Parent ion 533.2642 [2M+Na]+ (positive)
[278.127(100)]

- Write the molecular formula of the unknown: C15H17N3O
- Instrument: Bruker timsTOF Pro 2
- CE: 20 eV
- Collision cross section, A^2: 228.2
